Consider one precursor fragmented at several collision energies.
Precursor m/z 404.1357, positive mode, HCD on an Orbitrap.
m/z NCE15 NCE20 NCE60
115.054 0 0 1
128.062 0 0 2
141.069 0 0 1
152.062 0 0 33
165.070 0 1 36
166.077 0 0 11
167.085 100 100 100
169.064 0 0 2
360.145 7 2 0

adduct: [M+H]+
fragments: 167.085 C13H11+; 166.077 C13H10+; 165.070 C13H9+
formula: C21H17N5O4
smiles: O=C(O)Cn1cnc2c(NC(=O)OC(c3ccccc3)c3ccccc3)ncnc21
